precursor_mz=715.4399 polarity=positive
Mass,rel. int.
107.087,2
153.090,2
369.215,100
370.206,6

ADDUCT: [2M+Na]+
FORMULA: C20H30N2O3
FRAGMENTS: 369.215 C20H30N2NaO3+
SMILES: COc1ccc(C(NC(=O)CN2CCOC3(CCC3)C2)C(C)C)cc1
NAME: N-[1-(4-methoxyphenyl)-2-methylpropyl]-2-{5-oxa-8-azaspiro[3.5]nonan-8-yl}acetamide
INSTRUMENT: Bruker timsTOF Pro 2
COLLISION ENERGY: 60 eV
CCS: 275.4
